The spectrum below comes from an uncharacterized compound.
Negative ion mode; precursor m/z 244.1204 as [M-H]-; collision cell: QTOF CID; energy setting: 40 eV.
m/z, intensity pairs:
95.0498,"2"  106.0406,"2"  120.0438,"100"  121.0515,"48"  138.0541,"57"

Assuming [M-H]-, subtracting the adduct gives 244.1204 + 1.0073 = 245.1277 Da for the neutral.
For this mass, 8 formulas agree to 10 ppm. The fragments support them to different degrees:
C12H15N5O +0.1 ppm, 100%
C9H16FN5O2 -4.6 ppm, 100%
C10H20N3O2P -6.7 ppm, 100%
Parsimony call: C12H15N5O (+0.1 ppm, RDBE 8) beats C9H16FN5O2, which covers the fragments equally but needs more heteroatom kinds.
Proposed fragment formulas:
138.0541 C5H6N4O-, loss of C7H8N
121.0515 C5H5N4-, loss of C7H9NO
Annotation: Cc1ccc(CNc2[nH]nc(C)c2C(N)=O)nc1, C12H15N5O
